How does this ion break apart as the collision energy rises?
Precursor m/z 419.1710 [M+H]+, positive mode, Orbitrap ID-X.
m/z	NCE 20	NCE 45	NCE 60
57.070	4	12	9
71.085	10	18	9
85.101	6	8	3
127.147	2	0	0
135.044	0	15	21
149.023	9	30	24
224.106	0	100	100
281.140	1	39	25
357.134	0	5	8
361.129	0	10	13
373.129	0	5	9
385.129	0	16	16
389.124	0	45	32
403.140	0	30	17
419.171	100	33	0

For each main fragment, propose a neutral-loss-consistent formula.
403.140 C22H19N4O4+, 389.124 C21H17N4O4+, 385.129 C22H17N4O3+, 361.129 C20H17N4O3+, 149.023 C8H5O3+, 135.044 C8H7O2+
Formula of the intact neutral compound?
C23H22N4O4
Predicted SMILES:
COc1cc(C(=O)Nc2ccc(-c3cn4ccc(C)nc4n3)cc2)cc(OC)c1OC
